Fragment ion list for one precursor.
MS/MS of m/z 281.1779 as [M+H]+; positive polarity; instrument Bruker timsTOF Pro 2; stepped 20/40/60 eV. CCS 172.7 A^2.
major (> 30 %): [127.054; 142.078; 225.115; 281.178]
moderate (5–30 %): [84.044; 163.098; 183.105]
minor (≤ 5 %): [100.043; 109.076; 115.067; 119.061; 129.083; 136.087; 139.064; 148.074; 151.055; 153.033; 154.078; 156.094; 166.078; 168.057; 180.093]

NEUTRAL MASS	280.1699
FRAGMENTS	225.115 C10H14FN4O+, 183.105 C8H12FN4+, 163.098 C8H11N4+, 142.078 C6H9FN3+, 84.044 C4H6NO+
NEUTRAL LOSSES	C4H8 (butene) to 225.115
FORMULA	C14H21FN4O
RDBE	6
NAME	1-tert-butyl-4-[(6-ethyl-5-fluoropyrimidin-4-yl)amino]pyrrolidin-2-one
SMILES	CCc1ncnc(NC2CC(=O)N(C(C)(C)C)C2)c1F
